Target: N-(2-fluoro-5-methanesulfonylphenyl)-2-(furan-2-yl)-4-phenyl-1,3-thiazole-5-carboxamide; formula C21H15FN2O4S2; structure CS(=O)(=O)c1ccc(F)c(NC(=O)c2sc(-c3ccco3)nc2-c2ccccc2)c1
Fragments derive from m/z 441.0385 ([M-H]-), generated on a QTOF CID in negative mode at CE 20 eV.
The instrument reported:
421.033	999	C21H13N2O4S2-
226.034	197	C13H8NOS-
441.040	190	C21H14FN2O4S2-
213.998	142	C8H5FNO3S-
133.012	55	C5H6FOS-
357.071	31
